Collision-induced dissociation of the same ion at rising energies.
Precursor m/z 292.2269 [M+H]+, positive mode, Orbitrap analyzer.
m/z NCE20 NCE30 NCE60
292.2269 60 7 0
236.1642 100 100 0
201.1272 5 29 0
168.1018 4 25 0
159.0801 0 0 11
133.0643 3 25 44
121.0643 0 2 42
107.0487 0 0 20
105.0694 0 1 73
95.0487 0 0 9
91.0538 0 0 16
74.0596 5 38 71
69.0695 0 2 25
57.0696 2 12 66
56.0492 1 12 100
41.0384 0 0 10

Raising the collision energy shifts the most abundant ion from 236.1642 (C14H22NO2+) to 56.0492 (C3H6N+).
Q: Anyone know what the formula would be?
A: C18H29NO2
Q: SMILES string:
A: c1(OCC(O)CNC(C)(C)C)ccccc1C1CCCC1
Q: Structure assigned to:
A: penbutolol
